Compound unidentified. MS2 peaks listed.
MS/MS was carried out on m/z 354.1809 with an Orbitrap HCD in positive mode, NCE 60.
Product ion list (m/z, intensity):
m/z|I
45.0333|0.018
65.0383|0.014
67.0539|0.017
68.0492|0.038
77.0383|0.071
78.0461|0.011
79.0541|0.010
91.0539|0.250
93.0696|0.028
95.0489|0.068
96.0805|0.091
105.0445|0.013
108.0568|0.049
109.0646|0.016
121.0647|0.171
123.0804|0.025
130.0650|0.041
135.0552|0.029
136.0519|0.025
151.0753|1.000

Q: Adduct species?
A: [M+H]+
Q: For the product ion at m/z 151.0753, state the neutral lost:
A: C11H13N3O
Q: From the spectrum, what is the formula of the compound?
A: C20H23N3O3
Q: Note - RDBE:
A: 11
Q: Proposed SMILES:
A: COc1cc(CN2CCN(c3nc4ccccc4o3)CC2)cc(OC)c1
